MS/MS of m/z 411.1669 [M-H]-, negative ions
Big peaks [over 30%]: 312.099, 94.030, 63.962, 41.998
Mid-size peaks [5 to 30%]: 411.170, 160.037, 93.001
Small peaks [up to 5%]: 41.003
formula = C21H24N4O5
fragments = 312.099 C16H14N3O4-; 94.030 C5H4NO-; 41.998 CNO-; 41.003 C2HO-
groups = amide, methoxy, benzene ring, pyridine
name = N-(BUTAN-2-YL)-2-{3-[3-(3,4-DIMETHOXYPHENYL)-1,2,4-OXADIAZOL-5-YL]-2-OXO-1,2-DIHYDROPYRIDIN-1-YL}ACETAMIDE
smiles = CCC(C)NC(=O)Cn1cccc(-c2nc(-c3ccc(OC)c(OC)c3)no2)c1=O
instrument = Orbitrap ID-X, MSn scans merged into one pseudo-MS2
collision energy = stepped or merged NCE 20/30/40/60
